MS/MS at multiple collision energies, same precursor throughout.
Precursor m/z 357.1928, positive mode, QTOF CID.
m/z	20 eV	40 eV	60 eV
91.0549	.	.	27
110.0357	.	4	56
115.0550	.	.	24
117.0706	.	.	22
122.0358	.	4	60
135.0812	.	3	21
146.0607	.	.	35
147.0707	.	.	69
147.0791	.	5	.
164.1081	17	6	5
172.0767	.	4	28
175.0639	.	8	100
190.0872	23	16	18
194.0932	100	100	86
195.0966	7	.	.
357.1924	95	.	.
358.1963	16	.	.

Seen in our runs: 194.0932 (C9H12N3O2+) tops the low-energy scan, 175.0639 (C8H7N4O+) tops the high-energy scan.
- State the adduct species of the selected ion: [M+H]+
- Which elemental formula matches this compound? C19H24N4O3
- Proposed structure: COc1cccc2c1CCN(C(=O)Nc1ccnn1CC1CCOC1)C2
